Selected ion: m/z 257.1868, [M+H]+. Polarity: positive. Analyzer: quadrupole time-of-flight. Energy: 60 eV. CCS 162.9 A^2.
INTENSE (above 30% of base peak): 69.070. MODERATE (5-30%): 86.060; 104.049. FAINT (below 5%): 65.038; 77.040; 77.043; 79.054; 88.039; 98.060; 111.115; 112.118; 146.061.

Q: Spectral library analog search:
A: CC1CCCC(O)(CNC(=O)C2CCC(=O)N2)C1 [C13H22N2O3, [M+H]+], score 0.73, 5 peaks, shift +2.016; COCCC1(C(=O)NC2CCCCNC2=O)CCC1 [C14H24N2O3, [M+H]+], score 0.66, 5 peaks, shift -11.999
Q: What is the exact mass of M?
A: 256.1787
Q: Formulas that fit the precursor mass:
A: C13H24N2O3 (+3.2 ppm), C11H21FN6 (-6.4 ppm), C13H24F4 (-7.4 ppm)
Q: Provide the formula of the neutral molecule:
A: C13H24N2O3
Q: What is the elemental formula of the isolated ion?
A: C13H25N2O3+
Q: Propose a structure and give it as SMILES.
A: CC1(C)CCCCC1CC(=O)NCCOC(N)=O
